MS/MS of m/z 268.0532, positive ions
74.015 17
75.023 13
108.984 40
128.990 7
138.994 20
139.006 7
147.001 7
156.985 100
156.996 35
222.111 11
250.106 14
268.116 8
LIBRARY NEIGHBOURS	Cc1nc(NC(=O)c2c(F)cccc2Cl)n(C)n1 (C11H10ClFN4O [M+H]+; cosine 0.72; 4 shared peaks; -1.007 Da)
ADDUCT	[M+H-H2O]+
NEUTRAL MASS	285.0568
FORMULA	C13H13ClFNO3
SMILES	O=C(O)C1CCCN(C(=O)c2c(F)cccc2Cl)C1
INSTRUMENT	Orbitrap ID-X, MSn scans merged into one pseudo-MS2
COLLISION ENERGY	stepped or merged NCE 20/30/40/60
